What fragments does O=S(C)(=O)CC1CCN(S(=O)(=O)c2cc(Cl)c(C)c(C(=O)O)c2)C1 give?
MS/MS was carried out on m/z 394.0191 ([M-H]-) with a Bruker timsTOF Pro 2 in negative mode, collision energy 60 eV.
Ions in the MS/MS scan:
mz,intensity,formula
63.9630,31,O2S-
78.9869,100,CH3O2S-
118.0087,66,
124.0079,16,
125.0158,20,C7H6Cl-
133.0328,17,C5H9O2S-
133.0420,3,
141.0100,2,C7H6ClO-
162.0583,5,C6H12NO2S-
187.9714,6,
188.9780,33,C7H6ClO2S-
203.9894,11,C7H7ClNO2S-
